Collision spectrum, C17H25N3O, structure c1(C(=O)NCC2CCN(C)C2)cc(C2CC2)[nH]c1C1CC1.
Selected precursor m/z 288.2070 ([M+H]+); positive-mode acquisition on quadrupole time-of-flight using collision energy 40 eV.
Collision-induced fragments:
146.097, 1.00 C10H12N+
174.092, 0.37 C11H12NO+
131.074, 0.19 C9H9N+
129.070, 0.09 C10H9+
117.058, 0.08 C8H7N+
118.065, 0.06 C8H8N+
130.066, 0.06 C9H8N+
105.058, 0.05 C7H7N+
144.081, 0.04 C10H10N+
128.063, 0.04 C10H8+
145.088, 0.04 C10H11N+
115.123, 0.03 C6H15N2+
119.086, 0.03
91.055, 0.02 C7H7+
CCS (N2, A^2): 174.3
